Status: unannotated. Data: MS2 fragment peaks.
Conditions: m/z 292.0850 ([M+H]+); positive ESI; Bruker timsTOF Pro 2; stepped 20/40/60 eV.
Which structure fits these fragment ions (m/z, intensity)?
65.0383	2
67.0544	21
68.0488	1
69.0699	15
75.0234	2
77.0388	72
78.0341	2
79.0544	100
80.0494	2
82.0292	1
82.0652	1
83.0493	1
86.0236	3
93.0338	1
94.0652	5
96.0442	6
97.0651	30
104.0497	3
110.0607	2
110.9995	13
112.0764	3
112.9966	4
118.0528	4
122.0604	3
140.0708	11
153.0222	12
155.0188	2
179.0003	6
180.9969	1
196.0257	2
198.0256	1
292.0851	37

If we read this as [M+H]+, the neutral should be 292.0850 - 1.0073 = 291.0777 Da.
formula_candidates=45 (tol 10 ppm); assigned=C14H14ClN3O2; error=+0.9 ppm; rdbe=9
Peak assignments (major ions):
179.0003 C8H4ClN2O+, loss of C6H11NO
153.0222 C7H6ClN2+, loss of C7H9NO2
110.9995 C6H4Cl+, loss of C8H11N3O2
97.0651 C6H9O+, loss of C8H6ClN3O
96.0442 C5H6NO+, loss of C9H9ClN2O
79.0544 C6H7+, loss of C8H8ClN3O2
77.0388 C6H5+, loss of C8H10ClN3O2; phenyl
69.0699 C5H9+, loss of C9H6ClN3O2
67.0544 C5H7+, loss of C9H8ClN3O2
Structural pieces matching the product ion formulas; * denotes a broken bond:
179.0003 *c1nc(-c2cccc(Cl)c2)no1
110.9995 *c1cccc(Cl)c1
97.0651 *CC1C(C*)C1CO
79.0544 *c1cccc(*)c1
In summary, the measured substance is OCC1C2CN(c3nc(-c4cccc(Cl)c4)no3)CC12, of composition C14H14ClN3O2.
